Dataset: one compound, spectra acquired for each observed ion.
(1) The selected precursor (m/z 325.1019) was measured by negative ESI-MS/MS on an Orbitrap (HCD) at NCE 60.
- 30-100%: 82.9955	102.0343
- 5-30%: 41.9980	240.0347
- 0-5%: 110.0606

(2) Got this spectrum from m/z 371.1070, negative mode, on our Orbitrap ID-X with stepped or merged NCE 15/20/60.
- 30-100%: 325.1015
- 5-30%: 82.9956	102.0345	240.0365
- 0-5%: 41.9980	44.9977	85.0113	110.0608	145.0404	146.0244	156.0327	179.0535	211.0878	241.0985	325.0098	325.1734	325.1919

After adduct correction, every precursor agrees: 326.1092 from 325.1019 as [M-H]-; 326.1088 from 371.1070 as [M+HCOO]-.
Predicted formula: C18H18N2O2S. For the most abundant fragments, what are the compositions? from the [M+HCOO]- precursor, 325.1015 C18H17N2O2S-, 240.0365 C13H8N2OS-, 102.0345 C7H4N-, 82.9956 C4H3S-, 41.9980 CNO-. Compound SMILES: N#Cc1cccc(C(=O)NC(c2cccs2)C2CCOCC2)c1. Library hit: 3-cyano-N-[(oxan-4-yl)(thiophen-2-yl)methyl]benzamide.
